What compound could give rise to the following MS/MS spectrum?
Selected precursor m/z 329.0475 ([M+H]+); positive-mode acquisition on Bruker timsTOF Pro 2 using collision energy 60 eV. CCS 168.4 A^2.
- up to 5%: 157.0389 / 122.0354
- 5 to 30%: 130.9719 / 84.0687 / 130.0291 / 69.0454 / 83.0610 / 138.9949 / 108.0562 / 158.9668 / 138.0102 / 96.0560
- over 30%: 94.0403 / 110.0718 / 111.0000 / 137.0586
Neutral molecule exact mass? 328.0397
Formula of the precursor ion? C12H14ClN4O3S+
What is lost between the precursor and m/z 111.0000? C6H10N4O3S
Empirical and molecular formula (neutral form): C12H13ClN4O3S
Q: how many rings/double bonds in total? 8
Elucidated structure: CCn1cc(NS(=O)(=O)c2cccc(Cl)c2)c(C(N)=O)n1
